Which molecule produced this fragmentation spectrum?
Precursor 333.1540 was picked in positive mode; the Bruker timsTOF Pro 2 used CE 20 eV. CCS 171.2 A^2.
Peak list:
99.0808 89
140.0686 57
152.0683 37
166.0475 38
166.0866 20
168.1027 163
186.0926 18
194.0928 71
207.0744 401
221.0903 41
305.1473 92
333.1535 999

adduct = [M+H]+
neutral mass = 332.1460
formula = C14H19F3N4O2
groups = amide; pyrrolidine; trifluoromethyl
name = 1-[(3-ethyloxetan-3-yl)methyl]-4-[2-(trifluoromethyl)pyrrolidine-1-carbonyl]-1H-1,2,3-triazole
smiles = CCC1(Cn2cc(C(=O)N3CCCC3C(F)(F)F)nn2)COC1
